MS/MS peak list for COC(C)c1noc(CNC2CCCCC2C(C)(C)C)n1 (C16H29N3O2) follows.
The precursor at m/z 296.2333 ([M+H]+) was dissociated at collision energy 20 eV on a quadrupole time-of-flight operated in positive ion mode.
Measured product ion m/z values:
81.0699(58) "C6H9+"; 83.0856(265) "C6H11+"; 100.0507(51) "C3H6N3O+"; 139.1489(111) "C10H19+"; 158.0929(102) "C6H12N3O2+"; 168.1754(1000) "C11H22N+";
238.1922(71) "C13H24N3O+"; 296.2320(35) "C16H30N3O2+"
CCS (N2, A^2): 174.4
